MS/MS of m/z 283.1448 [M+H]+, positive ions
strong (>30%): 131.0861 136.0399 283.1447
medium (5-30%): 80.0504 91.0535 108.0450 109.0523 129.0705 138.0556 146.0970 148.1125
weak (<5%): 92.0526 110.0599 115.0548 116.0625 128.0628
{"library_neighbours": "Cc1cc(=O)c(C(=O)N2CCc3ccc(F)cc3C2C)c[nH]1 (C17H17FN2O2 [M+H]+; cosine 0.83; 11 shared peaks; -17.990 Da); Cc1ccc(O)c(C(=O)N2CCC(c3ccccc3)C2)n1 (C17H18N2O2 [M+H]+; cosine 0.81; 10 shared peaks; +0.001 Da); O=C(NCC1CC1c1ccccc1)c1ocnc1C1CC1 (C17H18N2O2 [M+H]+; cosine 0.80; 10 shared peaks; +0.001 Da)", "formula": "C17H18N2O2", "precursor_ion": "C17H19N2O2+", "fragments": "146.0970 C10H12N+, 136.0399 C7H6NO2+, 131.0861 C10H11+, 108.0450 C6H6NO+, 91.0535 C7H7+", "smiles": "Cc1cc(=O)[nH]cc1C(=O)N1CCCC1c1ccccc1", "instrument": "Bruker timsTOF Pro 2", "collision_energy": "stepped 20/40/60 eV", "ccs": "165.9"}
